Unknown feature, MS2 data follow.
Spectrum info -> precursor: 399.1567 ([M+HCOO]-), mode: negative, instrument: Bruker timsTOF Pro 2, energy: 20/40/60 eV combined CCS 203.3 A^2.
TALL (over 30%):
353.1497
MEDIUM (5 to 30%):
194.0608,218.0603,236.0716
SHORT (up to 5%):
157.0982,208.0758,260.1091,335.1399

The [M+HCOO]- assignment implies a neutral mass of 399.1567 - 44.9982 = 354.1585 Da.
Elemental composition C20H22N2O4 (+1.5 ppm, RDBE 11), picked from 66 formulas within 10 ppm.
Explaining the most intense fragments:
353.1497 C20H21N2O4-, loss of formic acid from the adduct (CH2O2)
335.1399 C20H19N2O3-, loss of CH4O3
236.0716 C15H10NO2-, loss of C6H13NO4
218.0603 C15H8NO-, loss of C6H15NO5
208.0758 C14H10NO-, loss of C7H13NO5
194.0608 C13H8NO-, loss of C8H15NO5
Name: rac-2-[(3R,4S)-4-hydroxy-1-{2'-methoxy-[1,1'-biphenyl]-2-carbonyl}pyrrolidin-3-yl]acetamide; Formula: C20H22N2O4; SMILES: COc1ccccc1-c1ccccc1C(=O)N1CC(O)C(CC(N)=O)C1
